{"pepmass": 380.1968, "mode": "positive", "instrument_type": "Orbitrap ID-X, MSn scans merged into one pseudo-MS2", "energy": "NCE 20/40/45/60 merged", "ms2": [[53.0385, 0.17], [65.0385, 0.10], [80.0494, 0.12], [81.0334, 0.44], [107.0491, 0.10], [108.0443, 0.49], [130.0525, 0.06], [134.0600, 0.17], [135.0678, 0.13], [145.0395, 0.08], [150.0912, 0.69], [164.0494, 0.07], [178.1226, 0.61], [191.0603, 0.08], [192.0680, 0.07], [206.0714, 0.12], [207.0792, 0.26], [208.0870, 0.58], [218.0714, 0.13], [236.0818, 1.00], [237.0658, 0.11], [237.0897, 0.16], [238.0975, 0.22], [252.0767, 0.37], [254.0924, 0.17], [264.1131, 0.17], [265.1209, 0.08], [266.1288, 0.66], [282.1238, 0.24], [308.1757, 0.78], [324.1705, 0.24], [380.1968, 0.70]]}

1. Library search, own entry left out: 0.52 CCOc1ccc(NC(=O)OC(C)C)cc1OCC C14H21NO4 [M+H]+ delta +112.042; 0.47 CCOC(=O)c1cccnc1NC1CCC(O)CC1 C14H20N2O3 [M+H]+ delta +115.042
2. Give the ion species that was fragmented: [M+H]+
3. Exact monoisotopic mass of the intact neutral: 379.1896
4. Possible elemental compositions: C22H25N3O3 (-0.2 ppm), C18H29F3NO2P (+1.9 ppm), C19H26FN3O4 (-3.2 ppm); 28 CHNOPSFCl formulas within 5 ppm
5. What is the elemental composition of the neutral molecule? C22H25N3O3
6. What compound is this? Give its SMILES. CCCN(c1ccc(OCC)cc1)c1nc(C(=O)OCC)nc2ccccc12
